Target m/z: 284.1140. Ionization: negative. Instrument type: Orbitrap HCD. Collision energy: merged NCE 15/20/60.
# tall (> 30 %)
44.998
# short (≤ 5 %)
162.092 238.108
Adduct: [M+HCOO]-
Formula: C12H17NO4
Fragments: 238.108 C12H16NO4-
Class: Organoheterocyclic compounds > Pyrans > Pyranones and derivatives
Np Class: Polyketides / Cyclic polyketides
Smiles: COc1cc(C(NC(C)=O)C(C)C)oc(=O)c1
Name: Campyrone C
Reported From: Aspergillus niger
